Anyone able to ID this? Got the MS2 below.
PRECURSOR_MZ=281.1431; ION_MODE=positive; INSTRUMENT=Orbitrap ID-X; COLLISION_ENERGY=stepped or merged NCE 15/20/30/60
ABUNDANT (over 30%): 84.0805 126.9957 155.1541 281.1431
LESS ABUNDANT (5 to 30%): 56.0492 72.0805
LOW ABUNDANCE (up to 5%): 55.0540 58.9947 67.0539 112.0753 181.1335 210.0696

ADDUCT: [M+H]+
FORMULA: C13H20N4OS
SMILES: O=C(Nc1nccs1)N1CCCC1CN1CCCC1
